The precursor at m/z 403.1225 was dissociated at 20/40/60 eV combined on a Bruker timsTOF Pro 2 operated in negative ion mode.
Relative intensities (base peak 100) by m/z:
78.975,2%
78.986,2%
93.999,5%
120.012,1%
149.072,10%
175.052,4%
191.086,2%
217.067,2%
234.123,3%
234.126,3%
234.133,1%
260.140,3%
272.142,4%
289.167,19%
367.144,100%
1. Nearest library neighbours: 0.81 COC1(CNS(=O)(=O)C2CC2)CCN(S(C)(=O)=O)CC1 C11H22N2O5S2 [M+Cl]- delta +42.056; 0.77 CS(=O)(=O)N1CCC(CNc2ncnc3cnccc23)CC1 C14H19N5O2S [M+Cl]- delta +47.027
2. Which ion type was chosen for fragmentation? [M+Cl]-
3. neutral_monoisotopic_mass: 368.1518
4. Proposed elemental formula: C16H24N4O4S
5. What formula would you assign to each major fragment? 367.144 C16H23N4O4S-; 289.167 C15H21N4O2-; 149.072 C8H9N2O-
6. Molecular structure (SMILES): CNC(=O)c1cccc(NC(=O)CN2CCCN(S(C)(=O)=O)CC2)c1
7. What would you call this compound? 3-[2-(4-methanesulfonyl-1,4-diazepan-1-yl)acetamido]-N-methylbenzamide
